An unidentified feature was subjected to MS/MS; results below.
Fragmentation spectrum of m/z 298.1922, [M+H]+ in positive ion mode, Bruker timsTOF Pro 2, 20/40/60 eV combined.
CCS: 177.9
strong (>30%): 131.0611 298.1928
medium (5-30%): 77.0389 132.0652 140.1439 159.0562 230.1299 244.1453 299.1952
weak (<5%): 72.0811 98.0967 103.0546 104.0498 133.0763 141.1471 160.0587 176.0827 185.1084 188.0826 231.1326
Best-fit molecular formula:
C18H23N3O
Structure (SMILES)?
O=C(Cc1ccc2cn[nH]c2c1)N(CC1CCC1)CC1CC1
